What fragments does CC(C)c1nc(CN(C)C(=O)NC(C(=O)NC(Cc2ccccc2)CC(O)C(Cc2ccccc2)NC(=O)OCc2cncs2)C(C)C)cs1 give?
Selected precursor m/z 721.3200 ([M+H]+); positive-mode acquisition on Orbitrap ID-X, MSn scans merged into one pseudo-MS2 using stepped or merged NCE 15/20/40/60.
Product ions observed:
70.9948	114
98.0056	101	C4H4NS+
140.0525	999	C7H10NS+
158.0631	66
171.0949	245	C8H15N2S+
197.0741	88	C9H13N2OS+
268.1472	437	C13H22N3OS+
296.1426	709	C14H22N3O2S+
